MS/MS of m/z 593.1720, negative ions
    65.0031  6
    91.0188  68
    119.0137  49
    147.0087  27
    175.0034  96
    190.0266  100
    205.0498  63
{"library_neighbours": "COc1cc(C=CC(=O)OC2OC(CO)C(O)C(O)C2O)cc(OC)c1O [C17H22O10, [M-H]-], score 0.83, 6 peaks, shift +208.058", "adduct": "[M+HCOO]-", "neutral_mass": "548.1741", "formula": "C23H32O15", "fragments": "205.0498 C11H9O4-; 190.0266 C10H6O4-; 119.0137 C7H3O2-; 91.0188 C6H3O-; 65.0031 C4HO-", "class": "Cinnamic acids and derivatives / Hydroxycinnamic acids and derivatives", "smiles": "COc1cc(C=CC(=O)OC2C(O)C(CO)OC2(CO)OC2OC(CO)C(O)C(O)C2O)cc(OC)c1O", "name": "Sibiricose A6", "instrument": "Orbitrap ID-X, MSn scans merged into one pseudo-MS2", "collision_energy": "stepped or merged NCE 20/30/40/60"}
